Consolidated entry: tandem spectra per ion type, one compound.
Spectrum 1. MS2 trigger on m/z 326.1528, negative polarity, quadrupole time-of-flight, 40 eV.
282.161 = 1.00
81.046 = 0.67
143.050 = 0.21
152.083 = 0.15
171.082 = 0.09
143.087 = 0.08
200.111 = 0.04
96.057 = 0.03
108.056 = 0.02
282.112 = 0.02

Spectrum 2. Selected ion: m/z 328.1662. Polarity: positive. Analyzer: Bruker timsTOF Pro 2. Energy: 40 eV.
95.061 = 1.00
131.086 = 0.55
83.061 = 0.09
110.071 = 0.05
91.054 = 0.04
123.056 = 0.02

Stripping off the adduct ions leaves 327.1601 from 326.1528 as [M-H]-, 327.1589 from 328.1662 as [M+H]+.
Proposed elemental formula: C18H21N3O3. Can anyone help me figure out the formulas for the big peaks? from the [M+H]+ precursor, 131.086 C10H11+; 110.071 C5H8N3+; 95.061 C5H7N2+; 91.054 C7H7+; 83.061 C4H7N2+. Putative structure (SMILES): Cn1nccc1C(NC(=O)CC1CCCc2ccccc21)C(=O)O.
